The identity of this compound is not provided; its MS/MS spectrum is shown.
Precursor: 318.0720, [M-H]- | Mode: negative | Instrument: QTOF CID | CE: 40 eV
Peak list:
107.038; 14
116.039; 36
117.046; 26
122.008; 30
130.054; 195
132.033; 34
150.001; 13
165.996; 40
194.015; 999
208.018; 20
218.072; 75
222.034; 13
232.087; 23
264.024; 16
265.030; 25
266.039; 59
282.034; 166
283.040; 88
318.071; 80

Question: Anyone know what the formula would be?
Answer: C15H14FN3O2S
Question: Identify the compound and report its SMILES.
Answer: CN(CC1=Nc2ccccc2S(=O)(=O)N1)c1ccccc1F
